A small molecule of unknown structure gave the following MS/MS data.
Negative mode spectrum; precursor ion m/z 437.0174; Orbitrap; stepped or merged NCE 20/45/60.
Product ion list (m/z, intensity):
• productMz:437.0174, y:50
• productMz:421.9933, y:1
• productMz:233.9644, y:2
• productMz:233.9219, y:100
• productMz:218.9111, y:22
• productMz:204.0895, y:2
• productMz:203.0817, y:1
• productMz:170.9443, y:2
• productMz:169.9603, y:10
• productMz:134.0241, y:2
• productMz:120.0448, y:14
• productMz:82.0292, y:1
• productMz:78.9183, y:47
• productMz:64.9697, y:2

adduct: [M-H]-
formula: C18H19BrN2O4S
smiles: c1cc(Br)ccc1S(=O)(=O)NCC1CC(=O)N(c2ccc(OC)cc2)C1
